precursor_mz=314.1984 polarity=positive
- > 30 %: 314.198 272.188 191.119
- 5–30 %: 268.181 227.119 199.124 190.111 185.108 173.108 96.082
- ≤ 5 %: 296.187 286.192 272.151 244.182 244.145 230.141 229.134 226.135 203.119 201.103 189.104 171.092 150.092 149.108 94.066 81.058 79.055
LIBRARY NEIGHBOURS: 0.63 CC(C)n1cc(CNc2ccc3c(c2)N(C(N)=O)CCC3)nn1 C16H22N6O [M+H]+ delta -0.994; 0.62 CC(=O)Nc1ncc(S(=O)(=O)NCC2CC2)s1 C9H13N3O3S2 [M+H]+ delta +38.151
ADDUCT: [M+H]+
FORMULA: C17H23N5O
FRAGMENTS: 272.188 C15H22N5+; 191.119 C11H15N2O+; 185.108 C12H13N2+
GROUPS: amide; aniline nitrogen; benzene ring
SMILES: CC(=O)Nc1cccc2c1CCCN2Cc1cn(C(C)C)nn1
INSTRUMENT: Bruker timsTOF Pro 2
COLLISION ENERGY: 20 eV
CCS: 175.8
